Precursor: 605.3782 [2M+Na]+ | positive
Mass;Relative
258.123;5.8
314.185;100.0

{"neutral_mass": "291.1947", "formula": "C16H25N3O2", "smiles": "Cc1nn(C(C)(C)C)c(C)c1C(=O)NC1C=CC(CO)C1", "instrument": "Bruker timsTOF Pro 2", "collision_energy": "20/40/60 eV combined", "ccs": "250.4"}
